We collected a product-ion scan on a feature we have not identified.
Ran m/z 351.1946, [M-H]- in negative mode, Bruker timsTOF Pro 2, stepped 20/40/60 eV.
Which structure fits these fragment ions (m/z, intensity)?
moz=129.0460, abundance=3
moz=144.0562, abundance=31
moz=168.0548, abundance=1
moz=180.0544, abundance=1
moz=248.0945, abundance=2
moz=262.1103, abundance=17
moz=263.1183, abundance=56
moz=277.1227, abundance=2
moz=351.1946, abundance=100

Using [M-H]-, the arithmetic 351.1946 + 1.0073 gives 352.2019 Da for M.
For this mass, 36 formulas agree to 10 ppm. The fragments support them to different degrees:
C16H25FN6O2 -1.2 ppm, 82%
C19H24N6O +2.0 ppm, 99%
C11H25F5N6O +2.5 ppm, 69%
C11H28N8O3S +3.9 ppm, 97%
Candidate C19H24N6O preferred (+2.0 ppm, RDBE 11); candidates such as C11H28N8O3S achieve the same coverage only with more heteroatom kinds.
Taking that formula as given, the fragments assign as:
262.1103 C15H12N5-, loss of C4H11NO
144.0562 C8H6N3-, loss of C11H17N3O
Bond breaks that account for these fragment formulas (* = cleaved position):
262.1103 *C(CNc1ccnc2ccncc12)C(*)c1ccnn1C
144.0562 *Nc1ccnc2ccncc12
The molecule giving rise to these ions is c1(C2C(CNc3ccnc4ccncc34)OCCN2CC)ccnn1C (C19H24N6O).
